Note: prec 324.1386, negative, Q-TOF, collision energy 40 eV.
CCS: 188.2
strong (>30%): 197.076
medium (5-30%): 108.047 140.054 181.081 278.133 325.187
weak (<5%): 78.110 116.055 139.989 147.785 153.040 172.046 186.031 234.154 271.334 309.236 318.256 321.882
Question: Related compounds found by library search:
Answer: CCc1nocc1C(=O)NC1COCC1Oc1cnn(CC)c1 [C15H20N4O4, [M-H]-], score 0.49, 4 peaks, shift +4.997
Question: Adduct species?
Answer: [M-H]-
Question: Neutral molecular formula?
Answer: C15H23N3O3S
Question: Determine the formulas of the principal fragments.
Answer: 278.133 C14H20N3OS-; 197.076 C9H13N2OS-; 181.081 C9H13N2S-; 140.054 C7H10NS-; 108.047 C6H6NO-
Question: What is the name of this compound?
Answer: 2-({3-methyl-1-[2-(2-methylpropyl)-1,3-thiazole-4-carbonyl]pyrrolidin-3-yl}amino)acetic acid
Question: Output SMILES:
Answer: CC(C)Cc1nc(C(=O)N2CCC(C)(NCC(=O)O)C2)cs1
